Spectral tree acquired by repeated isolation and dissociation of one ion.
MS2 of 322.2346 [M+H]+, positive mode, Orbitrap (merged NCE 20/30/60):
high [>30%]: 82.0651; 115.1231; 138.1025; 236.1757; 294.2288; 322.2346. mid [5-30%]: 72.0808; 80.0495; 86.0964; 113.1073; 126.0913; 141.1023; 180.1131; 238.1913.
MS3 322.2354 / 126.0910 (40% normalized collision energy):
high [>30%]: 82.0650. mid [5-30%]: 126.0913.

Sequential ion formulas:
C15H28N7O+, minus C8H16N6 gives C7H12NO+
Molecular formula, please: C15H27N7O
Give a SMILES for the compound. CCN1CCN(C(=O)CC2CCN(c3nnnn3C)CC2)CC1
